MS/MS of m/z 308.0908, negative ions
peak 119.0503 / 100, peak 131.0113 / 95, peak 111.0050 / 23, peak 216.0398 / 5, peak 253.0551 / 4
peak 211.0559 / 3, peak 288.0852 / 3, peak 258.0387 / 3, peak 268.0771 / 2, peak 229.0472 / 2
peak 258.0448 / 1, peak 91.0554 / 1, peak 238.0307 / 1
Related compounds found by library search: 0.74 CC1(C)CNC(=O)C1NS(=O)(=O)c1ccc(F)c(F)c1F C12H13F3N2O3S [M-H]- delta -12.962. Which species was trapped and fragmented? [M-H]-. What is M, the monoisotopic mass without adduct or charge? 309.0977. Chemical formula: C16H14F3NO2. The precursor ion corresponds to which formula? C16H13F3NO2-. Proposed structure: CC(c1cccc(O)c1)N(C)C(=O)c1ccc(F)c(F)c1F. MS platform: Bruker timsTOF Pro 2. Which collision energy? 40 eV. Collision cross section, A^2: 169.8.
